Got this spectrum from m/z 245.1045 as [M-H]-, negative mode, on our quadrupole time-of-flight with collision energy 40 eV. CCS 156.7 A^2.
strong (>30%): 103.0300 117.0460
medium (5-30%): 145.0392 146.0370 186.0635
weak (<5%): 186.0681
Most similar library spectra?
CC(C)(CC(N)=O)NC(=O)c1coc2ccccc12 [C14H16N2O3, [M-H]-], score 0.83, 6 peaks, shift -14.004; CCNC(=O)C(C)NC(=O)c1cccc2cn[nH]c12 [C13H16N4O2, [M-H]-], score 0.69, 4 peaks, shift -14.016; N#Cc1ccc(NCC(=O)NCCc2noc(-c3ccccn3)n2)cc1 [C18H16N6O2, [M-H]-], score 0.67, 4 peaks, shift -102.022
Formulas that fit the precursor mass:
C12H14N4O2 (+0.4 ppm), C9H18ClF3N2 (+2.9 ppm), C7H14F4N4O (+5.7 ppm), C10H19N2O3P (-6.3 ppm); 11 CHNOPSFCl formulas within 10 ppm
Which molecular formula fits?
C12H14N4O2
Calculated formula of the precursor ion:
C12H13N4O2-
Which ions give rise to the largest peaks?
186.0681 C10H8N3O-, 146.0370 C7H4N3O-, 103.0300 C6H3N2-
Structural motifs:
amide, nitrile, pyridine
Report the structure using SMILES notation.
CC(C)(CC(N)=O)NC(=O)c1ccc(C#N)cn1
